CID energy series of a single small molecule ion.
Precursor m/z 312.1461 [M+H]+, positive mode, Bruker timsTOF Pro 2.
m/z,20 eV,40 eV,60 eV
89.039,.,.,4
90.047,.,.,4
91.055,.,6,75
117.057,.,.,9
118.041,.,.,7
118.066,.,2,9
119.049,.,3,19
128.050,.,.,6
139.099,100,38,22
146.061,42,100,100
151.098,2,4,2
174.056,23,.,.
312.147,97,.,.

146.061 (C9H8NO+) becomes the base peak at high energy, while 139.099 (C6H11N4+) holds that role at low energy.
- Formula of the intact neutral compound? C16H17N5O2
- Proposed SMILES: Cn1c(NC(=O)CN2Cc3ccccc3C2=O)nnc1C1CC1
- Title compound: N-(5-cyclopropyl-4-methyl-4H-1,2,4-triazol-3-yl)-2-(1-oxo-2,3-dihydro-1H-isoindol-2-yl)acetamide
